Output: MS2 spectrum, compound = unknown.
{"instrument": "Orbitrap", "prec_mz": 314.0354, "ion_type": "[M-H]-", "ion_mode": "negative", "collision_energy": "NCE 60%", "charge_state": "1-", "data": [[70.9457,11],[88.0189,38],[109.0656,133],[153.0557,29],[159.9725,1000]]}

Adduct [M-H]- -> M = 314.0354 + 1.0073 = 315.0427 Da
We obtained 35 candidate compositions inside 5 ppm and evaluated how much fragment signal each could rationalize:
C13H15ClNO4P -0.1 ppm, 99%
C14H15Cl2NO3 -0.7 ppm, 100%
C12H11ClFN3O4 +1.5 ppm, 99%
C8H12F2N3O6P -1.6 ppm, 99%
Equal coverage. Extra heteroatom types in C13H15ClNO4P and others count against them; C14H15Cl2NO3 stands (-0.7 ppm, RDBE 7).
Fragment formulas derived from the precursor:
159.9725 C6H4Cl2N-, loss of C8H10O3
109.0656 C7H9O-, loss of C7H5Cl2NO2
88.0189 C6H2N-, loss of C8H12Cl2O3
Best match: (1R,2S)-VU0155041 (C14H15Cl2NO3), SMILES O=C(O)C1CCCCC1C(=O)Nc1cc(Cl)cc(Cl)c1
